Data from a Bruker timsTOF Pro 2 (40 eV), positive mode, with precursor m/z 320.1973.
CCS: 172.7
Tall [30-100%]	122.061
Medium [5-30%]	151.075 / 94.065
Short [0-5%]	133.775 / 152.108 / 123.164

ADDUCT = [M+H]+
NEUTRAL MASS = 319.1896
FORMULA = C17H25N3O3
RDBE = 7
GROUPS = amide, piperidine
SMILES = Cc1ccc(C(=O)N2CCC(C3OCCC3C(N)=O)CC2)n1C
